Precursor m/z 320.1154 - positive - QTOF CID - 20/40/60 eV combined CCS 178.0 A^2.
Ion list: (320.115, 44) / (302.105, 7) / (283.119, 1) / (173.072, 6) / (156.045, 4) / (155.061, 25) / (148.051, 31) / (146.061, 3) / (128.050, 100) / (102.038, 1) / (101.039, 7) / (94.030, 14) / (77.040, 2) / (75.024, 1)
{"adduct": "[M+H]+", "candidate_formulas": "C17H13N5O2 (+3.8 ppm), C11H20F3NO4S (+5.0 ppm), C12H13F4N5O (+7.8 ppm), C11H24Cl2FN3S (+9.2 ppm), C9H20F3N5S2 (-9.7 ppm); 52 CHNOPSFCl formulas within 10 ppm", "formula": "C17H13N5O2", "precursor_ion": "C17H14N5O2+", "smiles": "O=C(NCc1nc(-c2ccco2)n[nH]1)c1ccc2ccccc2n1"}
